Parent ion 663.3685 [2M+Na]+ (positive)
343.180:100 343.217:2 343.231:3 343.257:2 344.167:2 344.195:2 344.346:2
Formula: C18H25FN2O2
Fragments: 343.180 C18H25FN2NaO2+
Instrument: Bruker timsTOF Pro 2
Collision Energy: stepped 20/40/60 eV
Ccs: 259.9
